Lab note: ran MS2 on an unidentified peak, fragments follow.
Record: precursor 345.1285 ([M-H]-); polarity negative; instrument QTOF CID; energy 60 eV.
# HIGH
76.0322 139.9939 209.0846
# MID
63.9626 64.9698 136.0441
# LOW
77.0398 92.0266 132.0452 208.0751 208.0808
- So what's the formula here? C18H22N2O3S
- Proposed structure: CCN(CC)S(=O)(=O)c1ccc(C(=O)Nc2cccc(C)c2)cc1
